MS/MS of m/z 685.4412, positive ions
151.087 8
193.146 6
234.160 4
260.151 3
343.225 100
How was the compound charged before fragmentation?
[2M+H]+
Which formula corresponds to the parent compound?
C18H26N6O
Which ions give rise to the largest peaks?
343.225 C18H27N6O+, 193.146 C10H17N4+, 151.087 C8H11N2O+
SMILES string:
Cc1ccc(NC2CCN(C(=O)c3cc(CC(C)C)n[nH]3)CC2)nn1
Instrument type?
Bruker timsTOF Pro 2
Which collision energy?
20/40/60 eV combined
Collision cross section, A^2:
260.9
